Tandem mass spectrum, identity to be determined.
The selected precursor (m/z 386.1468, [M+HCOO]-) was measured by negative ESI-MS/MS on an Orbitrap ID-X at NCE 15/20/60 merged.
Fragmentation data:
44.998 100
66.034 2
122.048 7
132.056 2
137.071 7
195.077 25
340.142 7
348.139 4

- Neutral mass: 341.1488
- Annotated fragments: 340.142 C17H18N5O3-, 195.077 C9H11N2O3-
- Fragment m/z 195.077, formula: C9H11N2O3-
- What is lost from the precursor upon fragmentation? CH2O2 (formic acid from the adduct) to 340.142
- What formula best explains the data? C17H19N5O3
- Write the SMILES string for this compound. c1c(C)n(CC(=O)NCCc2nnc3ccccn23)cc(OC)c1=O
